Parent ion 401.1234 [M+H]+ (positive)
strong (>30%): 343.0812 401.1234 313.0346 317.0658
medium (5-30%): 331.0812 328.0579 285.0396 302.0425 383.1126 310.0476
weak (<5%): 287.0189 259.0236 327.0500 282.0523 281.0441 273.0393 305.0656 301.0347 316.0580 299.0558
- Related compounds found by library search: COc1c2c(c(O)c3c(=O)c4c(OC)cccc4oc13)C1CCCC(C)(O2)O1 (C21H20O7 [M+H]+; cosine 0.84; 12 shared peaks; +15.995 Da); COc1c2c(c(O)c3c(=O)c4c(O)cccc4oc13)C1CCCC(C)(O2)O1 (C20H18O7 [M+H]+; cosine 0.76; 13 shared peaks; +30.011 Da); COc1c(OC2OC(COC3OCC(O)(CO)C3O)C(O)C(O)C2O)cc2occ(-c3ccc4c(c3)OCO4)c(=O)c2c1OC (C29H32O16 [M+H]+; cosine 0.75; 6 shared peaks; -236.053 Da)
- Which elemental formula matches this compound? C21H20O8
- Assigned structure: C1CCC2(C)Oc3c(c(O)c4c(=O)c5c(OC)c(O)ccc5oc4c3OC)C1O2
- Instrument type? Orbitrap ID-X
- Collision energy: stepped or merged NCE 20/30/60
